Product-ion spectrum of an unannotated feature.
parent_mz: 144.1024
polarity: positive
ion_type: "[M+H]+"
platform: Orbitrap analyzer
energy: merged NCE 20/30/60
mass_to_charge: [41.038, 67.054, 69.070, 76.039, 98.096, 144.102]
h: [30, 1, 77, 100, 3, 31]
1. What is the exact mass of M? 143.0946
2. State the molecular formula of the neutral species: C7H13NO2
3. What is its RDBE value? 2
4. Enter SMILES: O=C(O)CNC1CCCC1
5. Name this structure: 2-(cyclopentylamino)acetic acid
